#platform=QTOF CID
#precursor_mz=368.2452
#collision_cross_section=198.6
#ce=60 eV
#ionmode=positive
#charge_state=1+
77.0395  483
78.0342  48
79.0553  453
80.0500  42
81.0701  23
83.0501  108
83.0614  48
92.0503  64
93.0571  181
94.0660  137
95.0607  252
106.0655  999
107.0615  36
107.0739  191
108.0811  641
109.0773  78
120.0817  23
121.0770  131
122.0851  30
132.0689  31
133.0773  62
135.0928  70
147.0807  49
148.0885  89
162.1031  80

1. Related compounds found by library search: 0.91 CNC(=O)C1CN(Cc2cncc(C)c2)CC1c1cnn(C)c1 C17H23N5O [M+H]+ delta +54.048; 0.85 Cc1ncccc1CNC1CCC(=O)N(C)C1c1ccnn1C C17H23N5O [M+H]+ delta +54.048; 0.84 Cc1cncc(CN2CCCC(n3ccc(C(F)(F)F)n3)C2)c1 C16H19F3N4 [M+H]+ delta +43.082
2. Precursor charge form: [M+H]+
3. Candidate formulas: C21H29N5O (+1.9 ppm), C17H37NO5S (-3.6 ppm), C17H35ClFN3O2 (-6.2 ppm), C18H33N5OS (-7.2 ppm), C19H39Cl2NO (-8.0 ppm); 23 CHNOPSFCl formulas within 10 ppm
4. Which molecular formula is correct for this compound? C21H29N5O
5. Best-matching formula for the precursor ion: C21H30N5O+
6. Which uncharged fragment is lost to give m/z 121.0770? C14H21N3O
7. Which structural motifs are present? amide; tertiary amine; pyridine; pyrrolidine; imidazole
8. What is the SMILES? Cc1cncc(CN2CC(CNC(=O)C3(C)CC3)C(c3cncn3C)C2)c1
